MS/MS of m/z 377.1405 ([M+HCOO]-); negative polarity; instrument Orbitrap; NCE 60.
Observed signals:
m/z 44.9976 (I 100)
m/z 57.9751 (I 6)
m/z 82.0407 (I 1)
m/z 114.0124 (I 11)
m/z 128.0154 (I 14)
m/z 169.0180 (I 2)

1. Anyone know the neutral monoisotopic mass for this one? 332.1419
2. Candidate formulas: C16H26Cl2N2O (+0.2 ppm), C15H26ClN2O2P (+0.8 ppm), C15H20N6OS (+1.1 ppm), C12H27ClFN2O3P (-2.7 ppm), C20H17FN4 (-4.3 ppm); 27 CHNOPSFCl formulas within 5 ppm
3. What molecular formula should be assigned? C15H20N6OS
4. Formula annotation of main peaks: 57.9751 CNS-
5. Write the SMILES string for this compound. Cc1nnc(SCC(=O)N2CCN(c3ccccc3)CC2)n1N
